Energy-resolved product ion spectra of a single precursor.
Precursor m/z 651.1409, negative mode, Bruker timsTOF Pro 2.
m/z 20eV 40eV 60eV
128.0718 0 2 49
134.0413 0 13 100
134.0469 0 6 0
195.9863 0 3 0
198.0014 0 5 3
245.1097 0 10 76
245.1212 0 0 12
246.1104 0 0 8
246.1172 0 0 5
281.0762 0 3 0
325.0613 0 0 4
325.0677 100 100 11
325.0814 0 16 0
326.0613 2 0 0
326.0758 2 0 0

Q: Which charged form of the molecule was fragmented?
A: [2M-H]-
Q: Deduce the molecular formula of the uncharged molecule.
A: C14H15FN2O4S
Q: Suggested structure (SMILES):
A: N1(S(=O)(=O)Cc2ccc(F)cc2C#N)CCCCC1C(=O)O
